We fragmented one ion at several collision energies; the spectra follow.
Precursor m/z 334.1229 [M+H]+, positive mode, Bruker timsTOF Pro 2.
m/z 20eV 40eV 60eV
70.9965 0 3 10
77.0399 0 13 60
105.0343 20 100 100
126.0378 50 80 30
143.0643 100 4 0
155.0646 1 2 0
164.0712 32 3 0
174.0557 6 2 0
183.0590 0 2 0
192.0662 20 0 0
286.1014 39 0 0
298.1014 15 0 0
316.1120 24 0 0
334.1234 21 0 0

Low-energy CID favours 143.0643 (C6H11N2S+), whereas high-energy CID favours 105.0343 (C7H5O+).
- Major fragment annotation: 316.1120 C16H18N3O2S+; 298.1014 C16H16N3OS+; 286.1014 C15H16N3OS+; 192.0662 C10H10NO3+; 164.0712 C9H10NO2+; 143.0643 C6H11N2S+; 126.0378 C6H8NS+; 105.0343 C7H5O+
- Chemical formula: C16H19N3O3S
- Predicted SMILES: CCc1nc(CNC(=O)C(CO)NC(=O)c2ccccc2)cs1
